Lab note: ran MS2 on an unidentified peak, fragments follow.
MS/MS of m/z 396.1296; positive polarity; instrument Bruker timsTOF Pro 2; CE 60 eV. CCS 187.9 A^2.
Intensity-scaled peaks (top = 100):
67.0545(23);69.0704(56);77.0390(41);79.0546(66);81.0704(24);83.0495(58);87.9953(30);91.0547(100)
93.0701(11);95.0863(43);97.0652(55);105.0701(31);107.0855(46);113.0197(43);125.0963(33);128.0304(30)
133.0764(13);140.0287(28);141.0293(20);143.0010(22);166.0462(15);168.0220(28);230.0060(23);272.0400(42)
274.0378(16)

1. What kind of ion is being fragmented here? [M+H]+
2. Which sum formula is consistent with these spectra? C19H20ClF2N3O2
3. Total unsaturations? 10
4. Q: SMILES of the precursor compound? CN(c1cnn(-c2ccc(F)cc2F)c(=O)c1Cl)C1C2CCOC2C1(C)C
